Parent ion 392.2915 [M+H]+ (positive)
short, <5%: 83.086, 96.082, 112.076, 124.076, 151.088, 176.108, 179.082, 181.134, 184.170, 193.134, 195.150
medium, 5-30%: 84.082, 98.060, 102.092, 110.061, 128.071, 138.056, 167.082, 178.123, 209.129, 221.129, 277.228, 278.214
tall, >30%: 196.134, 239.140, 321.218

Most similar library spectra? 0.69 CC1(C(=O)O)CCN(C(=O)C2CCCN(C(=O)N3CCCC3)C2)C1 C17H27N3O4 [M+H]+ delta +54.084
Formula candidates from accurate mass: C22H37N3O3 (+1.9 ppm), C20H39F2N3S (+2.4 ppm), C21H42ClNO3 (-2.8 ppm), C17H35F2N7O (-7.4 ppm); 19 CHNOPSFCl formulas within 10 ppm
Neutral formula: C22H37N3O3
Determine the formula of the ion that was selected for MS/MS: C22H38N3O3+
Fragment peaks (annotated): 321.218 C18H29N2O3+, 239.140 C12H19N2O3+, 221.129 C12H17N2O2+, 196.134 C11H18NO2+, 128.071 C6H10NO2+
Name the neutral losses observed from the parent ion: C4H9N (pyrrolidine) to 321.218
Anything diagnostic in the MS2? 84.082 = tetrahydropyridinium (piperidine type)
Double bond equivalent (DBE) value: 6
SMILES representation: O=C(C1CCN(C(=O)N2CCCC2)CC1)N1CCC(OC2CCCCC2)CC1
What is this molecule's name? 4-[4-(cyclohexyloxy)piperidine-1-carbonyl]-1-(pyrrolidine-1-carbonyl)piperidine
Instrument: Bruker timsTOF Pro 2
CE: 40 eV
Collision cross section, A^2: 204.3
